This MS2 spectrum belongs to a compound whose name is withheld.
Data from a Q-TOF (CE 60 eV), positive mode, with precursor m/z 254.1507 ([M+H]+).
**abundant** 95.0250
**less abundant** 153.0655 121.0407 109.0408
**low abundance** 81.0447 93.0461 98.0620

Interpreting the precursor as [M+H]+ gives M = 254.1507 - 1.0073, i.e. 253.1434 Da.
We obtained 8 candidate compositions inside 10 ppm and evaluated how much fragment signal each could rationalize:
C12H19N3O3 +3.1 ppm, 100%
C10H24NO4P -3.4 ppm, 86%
C11H24ClNO3 -4.1 ppm, 86%
C10H16FN7 -6.7 ppm, 88%
Only C12H19N3O3 explains m/z 153.0655, assigning it to C7H9N2O2+; C10H16FN7 does not.
Formula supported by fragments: C12H19N3O3, +3.1 ppm, RDBE 5.
Main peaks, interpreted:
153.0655 C7H9N2O2+, loss of C5H11NO
121.0407 C6H5N2O+, loss of C6H15NO2
109.0408 C5H5N2O+, loss of C7H15NO2
95.0250 C4H3N2O+, loss of C8H17NO2
Fragments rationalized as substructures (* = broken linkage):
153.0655 *C(=O)c1ccn(CCOC)n1
121.0407 *CCn1ccc(C(*)=O)n1
95.0250 *C(=O)c1ccn(*)n1
This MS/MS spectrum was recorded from COCCn1ccc(C(=O)NCC2CCCO2)n1, which has the formula C12H19N3O3.
